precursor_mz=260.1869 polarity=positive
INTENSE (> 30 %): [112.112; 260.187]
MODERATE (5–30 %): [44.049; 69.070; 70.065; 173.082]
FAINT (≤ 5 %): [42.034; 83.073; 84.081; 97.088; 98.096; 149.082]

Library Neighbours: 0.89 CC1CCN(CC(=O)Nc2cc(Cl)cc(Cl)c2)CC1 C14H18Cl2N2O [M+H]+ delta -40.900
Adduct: [M+H]+
Candidate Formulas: C14H21N5 (-0.3 ppm), C11H22FN5O (-4.7 ppm), C13H25NO4 (+4.9 ppm)
Formula: C14H21N5
Fragments: 173.082 C9H9N4+, 112.112 C7H14N+, 98.096 C6H12N+, 84.081 C5H10N+, 83.073 C5H9N+, 70.065 C4H8N+, 69.070 C5H9+, 44.049 C2H6N+
Diagnostic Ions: 84.081 = tetrahydropyridinium (piperidine type)
Smiles: CC1CCN(C)CC1N(C)c1ncnc2[nH]ccc12
Instrument: Orbitrap ID-X, MSn scans merged into one pseudo-MS2
Collision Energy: merged NCE 20/40/45/60
